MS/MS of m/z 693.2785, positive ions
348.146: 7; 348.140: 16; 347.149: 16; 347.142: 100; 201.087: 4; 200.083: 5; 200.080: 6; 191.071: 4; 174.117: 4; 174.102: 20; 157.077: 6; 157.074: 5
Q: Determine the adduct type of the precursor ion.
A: [2M+H]+
Q: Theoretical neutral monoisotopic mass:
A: 346.1354
Q: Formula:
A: C16H16F2N6O
Q: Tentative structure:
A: O=C(NCc1ncc(-c2ccccc2)[nH]1)Nc1ccn(CC(F)F)n1
Q: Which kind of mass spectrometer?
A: Bruker timsTOF Pro 2
Q: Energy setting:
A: 40 eV
